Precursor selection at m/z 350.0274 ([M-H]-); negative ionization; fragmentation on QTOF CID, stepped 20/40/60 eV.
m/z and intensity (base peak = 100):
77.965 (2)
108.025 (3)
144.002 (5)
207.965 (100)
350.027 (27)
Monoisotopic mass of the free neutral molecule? 351.0343. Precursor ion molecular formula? C13H14ClFNO5S-. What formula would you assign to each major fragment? 207.965 C6H4ClFNO2S-. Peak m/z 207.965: C6H4ClFNO2S-. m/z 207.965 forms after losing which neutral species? C7H10O3. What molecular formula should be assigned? C13H15ClFNO5S. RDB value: 6. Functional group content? carboxylic acid, sulfonamide, benzene ring, aryl fluoride, aryl chloride. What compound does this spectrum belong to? 4-[(3-chloro-4-fluorobenzenesulfonamido)methyl]oxane-4-carboxylic acid. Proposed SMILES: O=C(O)C1(CNS(=O)(=O)c2ccc(F)c(Cl)c2)CCOCC1.
